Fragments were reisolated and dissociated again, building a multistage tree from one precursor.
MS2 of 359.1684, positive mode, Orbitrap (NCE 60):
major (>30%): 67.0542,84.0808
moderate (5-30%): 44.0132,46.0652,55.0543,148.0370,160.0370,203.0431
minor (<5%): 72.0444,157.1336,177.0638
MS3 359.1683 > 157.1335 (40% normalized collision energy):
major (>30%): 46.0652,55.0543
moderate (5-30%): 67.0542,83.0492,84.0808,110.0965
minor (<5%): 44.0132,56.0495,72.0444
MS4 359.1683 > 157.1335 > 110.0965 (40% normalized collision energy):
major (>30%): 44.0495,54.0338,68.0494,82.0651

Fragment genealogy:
C16H22F3N4O2+ -(C8H5F3N2O)-> C8H17N2O+ -(CH5NO)-> C7H12N+
ADDUCT	[M+H]+
FORMULA	C16H21F3N4O2
SMILES	CCNC(=O)C1(CNC(=O)NCc2cnccc2C(F)(F)F)CCC1
